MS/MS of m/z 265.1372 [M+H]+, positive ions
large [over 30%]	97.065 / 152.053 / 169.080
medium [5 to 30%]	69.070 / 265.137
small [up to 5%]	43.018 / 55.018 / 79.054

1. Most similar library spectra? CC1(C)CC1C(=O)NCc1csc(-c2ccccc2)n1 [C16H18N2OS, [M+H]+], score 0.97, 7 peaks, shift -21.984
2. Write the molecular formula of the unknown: C14H20N2OS
3. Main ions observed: 169.080 C8H13N2S+, 152.053 C8H10NS+, 97.065 C6H9O+, 79.054 C6H7+, 69.070 C5H9+
4. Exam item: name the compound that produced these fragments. 2,2-dimethyl-N-[(4,5,6,7-tetrahydro-1,3-benzothiazol-2-yl)methyl]cyclopropane-1-carboxamide
5. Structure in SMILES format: CC1(C)CC1C(=O)NCc1nc2c(s1)CCCC2
6. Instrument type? Orbitrap ID-X
7. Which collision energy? NCE 30%
